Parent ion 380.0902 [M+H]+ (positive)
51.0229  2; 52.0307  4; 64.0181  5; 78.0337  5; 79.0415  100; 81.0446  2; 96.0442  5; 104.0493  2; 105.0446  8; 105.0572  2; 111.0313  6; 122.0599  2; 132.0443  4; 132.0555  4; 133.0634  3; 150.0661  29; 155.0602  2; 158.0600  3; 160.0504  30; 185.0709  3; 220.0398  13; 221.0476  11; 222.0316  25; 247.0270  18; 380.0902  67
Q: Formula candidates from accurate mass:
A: C15H19ClFNO7 (-1.3 ppm), C11H15ClF5N5O2 (-1.4 ppm), C19H14ClN5O2 (-1.8 ppm), C16H14FN3O7 (+3.5 ppm); 71 CHNOPSFCl formulas within 5 ppm
Q: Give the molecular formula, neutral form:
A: C19H14ClN5O2
Q: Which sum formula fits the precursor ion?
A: C19H15ClN5O2+
Q: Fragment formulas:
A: 247.0270 C12H8ClN2O2+; 221.0476 C11H10ClN2O+; 160.0504 C8H6N3O+; 132.0555 C7H6N3+; 96.0442 C5H6NO+; 79.0415 C5H5N+; 78.0337 C5H4N+; 64.0181 C4H2N+
Q: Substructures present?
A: amide; benzene ring; pyridine; pyrazole; aryl chloride
Q: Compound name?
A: N-[3-chloro-4-(pyridin-4-yloxy)phenyl]-3-methyl-2H-pyrazolo[3,4-b]pyridine-5-carboxamide
Q: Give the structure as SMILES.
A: Cc1[nH]nc2ncc(C(=O)Nc3ccc(Oc4ccncc4)c(Cl)c3)cc12
Q: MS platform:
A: Orbitrap ID-X, MSn scans merged into one pseudo-MS2
Q: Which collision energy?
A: merged NCE 20/40/60
